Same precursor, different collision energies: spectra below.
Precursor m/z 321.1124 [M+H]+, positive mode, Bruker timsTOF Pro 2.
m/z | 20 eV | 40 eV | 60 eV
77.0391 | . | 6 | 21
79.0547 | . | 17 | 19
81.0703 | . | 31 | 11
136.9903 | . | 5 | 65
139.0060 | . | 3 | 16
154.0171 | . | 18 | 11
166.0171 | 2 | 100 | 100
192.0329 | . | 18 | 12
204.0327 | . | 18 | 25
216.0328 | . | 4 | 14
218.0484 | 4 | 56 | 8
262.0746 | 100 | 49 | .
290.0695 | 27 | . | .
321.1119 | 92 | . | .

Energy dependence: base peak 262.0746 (C13H13ClN3O+) at low CE -> 166.0171 (C7H5ClN3+) at high CE.
Formula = C15H17ClN4O2
Smiles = CNC(=O)C12CCOCC1CN(c1nccc(C#N)c1Cl)C2
